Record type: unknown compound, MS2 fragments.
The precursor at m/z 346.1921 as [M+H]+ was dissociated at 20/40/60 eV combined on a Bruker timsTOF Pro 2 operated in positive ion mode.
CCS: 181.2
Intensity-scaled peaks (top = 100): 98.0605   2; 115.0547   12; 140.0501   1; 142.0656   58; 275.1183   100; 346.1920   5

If [M+H]+ is correct, the neutral compound is 346.1921 - 1.0073 = 345.1848 Da.
Elemental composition C22H23N3O (+2.1 ppm, RDBE 13), picked from 37 formulas within 10 ppm.
Top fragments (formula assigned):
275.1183 C18H15N2O+, loss of pyrrolidine (C4H9N)
142.0656 C10H8N+, loss of C12H16N2O
Annotated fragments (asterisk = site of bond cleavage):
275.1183 *C(=O)c1ccc(NCc2cnc3ccccc3c2)c(C)c1
142.0656 *Cc1cnc2ccccc2c1
Taken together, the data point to C1CCCN1C(=O)c1ccc(NCc2cnc3ccccc3c2)c(C)c1 (C22H23N3O).
